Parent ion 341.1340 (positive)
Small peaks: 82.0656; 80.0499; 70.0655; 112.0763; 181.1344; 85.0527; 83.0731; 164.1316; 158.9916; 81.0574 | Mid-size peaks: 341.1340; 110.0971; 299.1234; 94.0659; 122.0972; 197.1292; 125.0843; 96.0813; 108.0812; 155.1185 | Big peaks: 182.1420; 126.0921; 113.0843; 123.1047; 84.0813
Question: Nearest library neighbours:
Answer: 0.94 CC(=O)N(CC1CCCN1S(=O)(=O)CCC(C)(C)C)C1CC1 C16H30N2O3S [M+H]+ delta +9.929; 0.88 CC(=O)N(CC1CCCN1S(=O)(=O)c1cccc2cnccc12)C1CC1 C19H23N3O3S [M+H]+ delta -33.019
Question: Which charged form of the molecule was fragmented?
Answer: [M+H]+
Question: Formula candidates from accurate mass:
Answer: C15H20N2O7 (-1.0 ppm), C11H16F4N6O2 (-1.1 ppm), C16H21FN2O3S (+3.0 ppm), C18H19F3O3 (-5.6 ppm), C9H22ClN8O2P (-7.2 ppm); 68 CHNOPSFCl formulas within 10 ppm
Question: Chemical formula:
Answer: C16H21FN2O3S
Question: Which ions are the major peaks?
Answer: 299.1234 C14H20FN2O2S+, 182.1420 C10H18N2O+, 126.0921 C7H12NO+, 125.0843 C7H11NO+, 123.1047 C8H13N+, 113.0843 C6H11NO+, 110.0971 C7H12N+, 84.0813 C5H10N+
Question: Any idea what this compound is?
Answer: N-cyclopropyl-N-{[1-(2-fluorobenzenesulfonyl)pyrrolidin-2-yl]methyl}acetamide
Question: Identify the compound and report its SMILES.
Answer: CC(=O)N(CC1CCCN1S(=O)(=O)c1ccccc1F)C1CC1
Question: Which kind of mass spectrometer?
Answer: Bruker timsTOF Pro 2
Question: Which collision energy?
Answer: stepped 20/40/60 eV
Question: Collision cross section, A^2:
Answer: 169.8
